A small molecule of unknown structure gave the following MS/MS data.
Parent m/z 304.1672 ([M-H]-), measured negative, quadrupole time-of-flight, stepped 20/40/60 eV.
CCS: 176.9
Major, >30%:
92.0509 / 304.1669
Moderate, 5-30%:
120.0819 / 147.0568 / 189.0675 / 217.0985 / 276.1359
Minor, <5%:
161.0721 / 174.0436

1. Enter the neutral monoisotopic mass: 305.1739
2. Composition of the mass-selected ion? C16H22N3O3-
3. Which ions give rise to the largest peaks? 276.1359 C14H18N3O3-; 217.0985 C12H13N2O2-; 189.0675 C10H9N2O2-; 120.0819 C8H10N-; 92.0509 C6H6N-
4. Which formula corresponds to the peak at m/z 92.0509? C6H6N-
5. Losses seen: C2H4 (ethylene) to 276.1359; C4H9NO (morpholine) to 217.0985
6. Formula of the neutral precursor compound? C16H23N3O3
7. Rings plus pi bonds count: 7
8. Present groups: amide, morpholine
9. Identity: 2-cyclobutyl-N-[1-(morpholin-4-yl)-1-oxopropan-2-yl]-1H-pyrrole-3-carboxamide
10. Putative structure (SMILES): CC(NC(=O)c1cc[nH]c1C1CCC1)C(=O)N1CCOCC1
